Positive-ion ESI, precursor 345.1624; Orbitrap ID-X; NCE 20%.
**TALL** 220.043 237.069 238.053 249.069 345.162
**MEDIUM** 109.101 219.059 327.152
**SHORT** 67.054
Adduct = [M+H]+
Formula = C19H24N2O2S
Fragments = 327.152 C19H23N2OS+; 249.069 C12H13N2O2S+; 237.069 C11H13N2O2S+; 220.043 C11H10NO2S+; 219.059 C11H11N2OS+; 109.101 C8H13+
Neutral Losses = H2O (water) to 327.152
Smiles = C(CC1=CCCCC1)NC(=O)c1c(C)sc2ccn(CC)c(=O)c12
Name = N-[2-(CYCLOHEX-1-EN-1-YL)ETHYL]-5-ETHYL-2-METHYL-4-OXO-4H,5H-THIENO[3,2-C]PYRIDINE-3-CARBOXAMIDE
